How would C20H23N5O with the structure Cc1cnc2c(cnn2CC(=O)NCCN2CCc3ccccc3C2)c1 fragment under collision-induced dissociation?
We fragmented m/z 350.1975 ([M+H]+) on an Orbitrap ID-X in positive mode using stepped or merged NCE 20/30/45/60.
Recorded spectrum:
# >30%
146.0710 / 217.1086
# 5-30%
72.0442 / 160.1120 / 350.1978
# <5%
118.0648 / 119.0600
